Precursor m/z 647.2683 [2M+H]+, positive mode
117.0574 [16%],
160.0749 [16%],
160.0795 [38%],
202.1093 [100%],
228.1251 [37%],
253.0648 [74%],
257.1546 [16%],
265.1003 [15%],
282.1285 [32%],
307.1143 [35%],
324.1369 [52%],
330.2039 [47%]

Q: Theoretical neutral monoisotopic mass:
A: 323.1304
Q: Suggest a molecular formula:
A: C15H21N3O3S
Q: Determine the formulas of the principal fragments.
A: 324.1369 C15H22N3O3S+; 265.1003 C13H17N2O2S+; 160.0749 C10H10NO+; 117.0574 C8H7N+
Q: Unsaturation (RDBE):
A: 7
Q: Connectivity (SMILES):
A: CC(=O)N1CCc2ccc(S(=O)(=O)N3CCC(CN)C3)cc21
Q: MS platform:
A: Bruker timsTOF Pro 2
Q: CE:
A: 60 eV
Q: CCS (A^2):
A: 245.2
